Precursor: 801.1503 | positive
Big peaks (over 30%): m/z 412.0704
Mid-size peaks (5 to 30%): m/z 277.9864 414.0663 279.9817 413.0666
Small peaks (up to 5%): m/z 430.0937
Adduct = [2M+Na]+
Neutral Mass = 389.0810
Formula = C18H17Cl2N5O
Smiles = Cn1ncc2c1CCCC2Nc1cnn(-c2ccc(Cl)cc2)c(=O)c1Cl
Name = 4-chloro-2-(4-chlorophenyl)-5-[(1-methyl-4,5,6,7-tetrahydro-1H-indazol-4-yl)amino]-2,3-dihydropyridazin-3-one
Instrument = Bruker timsTOF Pro 2
Collision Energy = 40 eV
Ccs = 286.6
